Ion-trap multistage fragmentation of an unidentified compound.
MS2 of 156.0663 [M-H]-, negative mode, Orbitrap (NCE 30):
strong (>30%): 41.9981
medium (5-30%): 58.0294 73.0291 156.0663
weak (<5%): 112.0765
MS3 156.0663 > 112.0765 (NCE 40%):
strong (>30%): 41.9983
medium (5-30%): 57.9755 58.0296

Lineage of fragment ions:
C7H10NO3- -(CO2)-> C6H10NO-
Molecular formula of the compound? C7H11NO3. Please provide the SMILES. CC(C(=O)O)C1CCC(=O)N1.
